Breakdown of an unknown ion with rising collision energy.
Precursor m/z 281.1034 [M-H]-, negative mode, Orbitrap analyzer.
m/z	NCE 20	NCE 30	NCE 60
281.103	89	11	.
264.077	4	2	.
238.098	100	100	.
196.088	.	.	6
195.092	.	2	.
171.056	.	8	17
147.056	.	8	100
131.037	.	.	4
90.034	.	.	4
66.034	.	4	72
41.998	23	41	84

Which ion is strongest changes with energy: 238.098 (C14H12N3O-) at the low end, 147.056 (C8H7N2O-) at the high end.
Q: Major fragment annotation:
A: 238.098 C14H12N3O-; 171.056 C10H7N2O-; 147.056 C8H7N2O-; 66.034 C4H4N-; 41.998 CNO-
Q: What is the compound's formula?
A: C15H14N4O2
Q: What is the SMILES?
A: CC(=C1C(=O)Nc2ccc(NC(N)=O)cc21)c1ccc[nH]1
